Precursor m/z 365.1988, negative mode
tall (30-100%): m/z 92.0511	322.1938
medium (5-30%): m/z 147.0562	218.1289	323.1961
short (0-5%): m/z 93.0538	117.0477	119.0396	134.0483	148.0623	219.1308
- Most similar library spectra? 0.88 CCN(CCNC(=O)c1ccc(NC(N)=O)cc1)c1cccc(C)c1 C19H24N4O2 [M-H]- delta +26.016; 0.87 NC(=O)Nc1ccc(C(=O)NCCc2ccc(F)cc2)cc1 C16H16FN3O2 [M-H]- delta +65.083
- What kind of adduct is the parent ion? [M-H]-
- Assigned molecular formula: C21H26N4O2
- Losses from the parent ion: CHNO (isocyanic acid) to 322.1938
- What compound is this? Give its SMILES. NC(=O)Nc1ccc(C(=O)NCC2CCN(CCc3ccccc3)C2)cc1
- What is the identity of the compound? 4-(carbamoylamino)-N-{[1-(2-phenylethyl)pyrrolidin-3-yl]methyl}benzamide
- Instrument: Bruker timsTOF Pro 2
- Energy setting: 40 eV
- CCS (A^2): 196.7
